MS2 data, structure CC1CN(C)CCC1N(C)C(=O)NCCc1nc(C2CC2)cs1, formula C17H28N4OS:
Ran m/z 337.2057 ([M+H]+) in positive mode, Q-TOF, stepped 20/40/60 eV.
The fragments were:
{"x": [337.206, 197.057, 195.059, 169.134, 167.028, 152.054, 143.155, 139.045, 124.022, 112.113, 110.096, 99.026, 84.081, 83.073, 82.065, 69.070], "rel_int": [35, 4, 66, 5, 3, 20, 100, 11, 7, 78, 6, 3, 4, 3, 3, 7], "ann": ["C17H29N4OS+", "", "C9H11N2OS+", "C9H17N2O+", "C7H7N2OS+", "C8H10NS+", "C8H19N2+", "C7H9NS+", "C6H6NS+", "C7H14N+", "C7H12N+", "", "C5H10N+", "C5H9N+", "C5H8N+", "C5H9+"]}
CCS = 184.5
